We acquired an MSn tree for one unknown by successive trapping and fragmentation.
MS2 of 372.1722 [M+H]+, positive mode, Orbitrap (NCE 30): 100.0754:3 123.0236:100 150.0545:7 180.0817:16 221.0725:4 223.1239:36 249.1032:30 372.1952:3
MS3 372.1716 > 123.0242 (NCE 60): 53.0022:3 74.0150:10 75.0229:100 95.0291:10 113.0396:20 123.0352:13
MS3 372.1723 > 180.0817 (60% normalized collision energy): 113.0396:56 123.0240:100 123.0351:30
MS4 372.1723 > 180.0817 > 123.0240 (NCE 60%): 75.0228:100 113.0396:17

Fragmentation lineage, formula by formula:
C20H23FN3O3+ -(C13H19N3O2)-> C7H4FO+
C20H23FN3O3+ -(C10H12N2O2)-> C10H11FNO+ -(C3H7N)-> C7H4FO+
Q: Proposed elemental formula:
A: C20H22FN3O3
Q: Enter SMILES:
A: COc1ccccc1NC(=O)N1CCCN(C(=O)c2cccc(F)c2)CC1
